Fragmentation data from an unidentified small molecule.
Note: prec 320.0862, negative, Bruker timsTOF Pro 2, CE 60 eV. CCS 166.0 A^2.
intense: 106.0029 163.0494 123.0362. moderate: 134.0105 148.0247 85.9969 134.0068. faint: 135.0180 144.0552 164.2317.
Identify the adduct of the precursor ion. [M-H]-
Which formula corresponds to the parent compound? C12H14F3N3O4
Annotation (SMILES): CCn1ncc(C(=O)N2CCOC(C(=O)O)C2)c1C(F)(F)F
